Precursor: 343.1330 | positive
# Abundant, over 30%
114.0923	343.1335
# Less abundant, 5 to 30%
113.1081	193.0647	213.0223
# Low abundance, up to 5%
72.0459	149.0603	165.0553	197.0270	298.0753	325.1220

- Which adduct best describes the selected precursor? [M+H]+
- Formula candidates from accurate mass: C12H23FN2O6S (-1.1 ppm), C8H19F5N6OS (-1.2 ppm), C15H22N2O5S (+2.3 ppm); 74 CHNOPSFCl formulas within 10 ppm
- Molecular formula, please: C15H22N2O5S
- Precursor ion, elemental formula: C15H23N2O5S+
- Interpreted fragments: 298.0753 C13H16NO5S+; 213.0223 C9H9O4S+; 114.0923 C6H12NO+; 113.1081 C6H13N2+
- Unsaturation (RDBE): 6
- Molecular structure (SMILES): CN(C)C(=O)CCCNS(=O)(=O)c1ccc2c(c1)OCCCO2
- MS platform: Bruker timsTOF Pro 2
- Collision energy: 20 eV
- Collision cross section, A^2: 181.5
